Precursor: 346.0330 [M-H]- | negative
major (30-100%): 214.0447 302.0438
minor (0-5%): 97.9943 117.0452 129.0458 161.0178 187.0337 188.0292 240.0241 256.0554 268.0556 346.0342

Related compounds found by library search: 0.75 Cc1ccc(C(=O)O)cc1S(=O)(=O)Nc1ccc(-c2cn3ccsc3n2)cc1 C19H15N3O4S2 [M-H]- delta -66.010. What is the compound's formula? C15H13N3O3S2. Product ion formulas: 302.0438 C14H12N3OS2-, 214.0447 C11H8N3S-. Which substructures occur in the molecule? carboxylic acid; amide; thioether; benzene ring; imidazole; thiazole. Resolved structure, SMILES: O=C(O)CSCC(=O)Nc1ccc(-c2cn3ccsc3n2)cc1. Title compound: 2-({[(4-{imidazo[2,1-b][1,3]thiazol-6-yl}phenyl)carbamoyl]methyl}sulfanyl)acetic acid. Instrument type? Bruker timsTOF Pro 2. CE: 20/40/60 eV combined. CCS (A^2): 188.4.
